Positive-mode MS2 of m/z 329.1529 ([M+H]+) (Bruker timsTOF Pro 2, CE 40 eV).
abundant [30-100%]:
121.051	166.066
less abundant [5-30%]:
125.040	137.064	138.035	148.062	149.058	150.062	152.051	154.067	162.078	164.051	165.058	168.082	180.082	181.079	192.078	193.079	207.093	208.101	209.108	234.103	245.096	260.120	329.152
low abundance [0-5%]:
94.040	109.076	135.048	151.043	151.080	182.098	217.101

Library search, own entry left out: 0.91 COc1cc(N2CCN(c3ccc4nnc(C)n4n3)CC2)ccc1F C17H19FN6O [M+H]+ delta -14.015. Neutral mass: 328.1448. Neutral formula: C16H17FN6O. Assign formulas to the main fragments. 209.108 C11H14FN2O+, 180.082 C10H11FNO+, 168.082 C9H11FNO+, 166.066 C9H9FNO+, 162.078 C7H8N5+, 154.067 C8H9FNO+, 152.051 C8H7FNO+, 121.051 C5H5N4+. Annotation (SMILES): COc1cc(N2CCN(c3ccc4nncn4n3)CC2)ccc1F.
